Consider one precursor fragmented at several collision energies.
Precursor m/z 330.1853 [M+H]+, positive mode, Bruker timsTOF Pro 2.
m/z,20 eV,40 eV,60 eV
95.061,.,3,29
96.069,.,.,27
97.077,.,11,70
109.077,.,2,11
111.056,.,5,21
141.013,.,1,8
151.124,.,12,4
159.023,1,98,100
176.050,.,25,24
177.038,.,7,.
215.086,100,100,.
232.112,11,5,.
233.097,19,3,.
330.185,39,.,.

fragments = 232.112 C9H18N3O2S+, 215.086 C9H15N2O2S+, 151.124 C9H15N2+, 109.077 C6H9N2+, 97.077 C5H9N2+, 96.069 C5H8N2+, 95.061 C5H7N2+
formula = C15H27N3O3S
smiles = Cc1nn(CC(C)C)c(C)c1S(=O)(=O)NC(C)C1CCOC1
name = 3,5-dimethyl-1-(2-methylpropyl)-N-[1-(oxolan-3-yl)ethyl]-1H-pyrazole-4-sulfonamide
